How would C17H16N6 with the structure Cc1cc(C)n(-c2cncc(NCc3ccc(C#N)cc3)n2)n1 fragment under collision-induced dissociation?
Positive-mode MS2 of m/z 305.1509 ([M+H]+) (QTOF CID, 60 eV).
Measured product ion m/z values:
mz,intensity,formula
89.0389,66,C7H5+
97.0762,13,C5H9N2+
107.0604,17,
108.0686,32,
116.0498,100,C8H6N+
120.0561,18,
128.0497,18,
134.0717,16,
Ion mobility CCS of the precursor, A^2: 184.1
